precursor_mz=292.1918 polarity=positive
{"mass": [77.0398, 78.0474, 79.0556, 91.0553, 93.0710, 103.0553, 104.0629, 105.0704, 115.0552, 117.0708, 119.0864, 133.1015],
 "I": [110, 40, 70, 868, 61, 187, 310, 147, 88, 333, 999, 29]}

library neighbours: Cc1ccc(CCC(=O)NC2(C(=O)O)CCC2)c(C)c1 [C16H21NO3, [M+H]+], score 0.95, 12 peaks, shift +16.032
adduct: [M+H]+
candidate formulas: C17H25NO3 (+3.7 ppm), C15H27F2NS (+4.5 ppm), C12H26ClN5O (+6.6 ppm), C14H29NO3S (-7.9 ppm), C10H22FN7O2 (+9.0 ppm); 10 CHNOPSFCl formulas within 10 ppm
formula: C17H25NO3
precursor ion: C17H26NO3+
fragments: 119.0864 C9H11+; 117.0708 C9H9+; 115.0552 C9H7+; 105.0704 C8H9+; 104.0629 C8H8+; 103.0553 C8H7+; 91.0553 C7H7+; 77.0398 C6H5+
diagnostic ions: 91.0553 = benzyl/tropylium, 77.0398 = phenyl
smiles: CCc1ccc(C(NC(=O)C2COCCO2)C(C)C)cc1
instrument: Bruker timsTOF Pro 2
collision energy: 60 eV
ccs: 253.0
